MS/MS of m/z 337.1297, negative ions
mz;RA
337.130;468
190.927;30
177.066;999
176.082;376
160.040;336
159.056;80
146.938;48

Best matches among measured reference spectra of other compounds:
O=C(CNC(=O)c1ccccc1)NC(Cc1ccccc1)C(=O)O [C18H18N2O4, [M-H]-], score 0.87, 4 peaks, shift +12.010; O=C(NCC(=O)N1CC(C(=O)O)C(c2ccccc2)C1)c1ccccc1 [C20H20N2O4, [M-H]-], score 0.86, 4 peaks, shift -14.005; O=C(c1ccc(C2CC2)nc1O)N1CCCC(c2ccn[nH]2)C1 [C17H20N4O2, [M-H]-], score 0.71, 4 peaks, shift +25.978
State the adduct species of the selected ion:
[M-H]-
Formula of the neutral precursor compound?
C18H18N4O3
Assigned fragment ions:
177.066 C9H9N2O2-, 176.082 C9H10N3O-, 160.040 C9H6NO2-, 159.056 C9H7N2O-
Molecular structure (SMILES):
CC(=O)Nc1ccc(C=NNC(=O)CNC(=O)c2ccccc2)cc1
Which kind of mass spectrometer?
Orbitrap ID-X
CE:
20% (normalized)
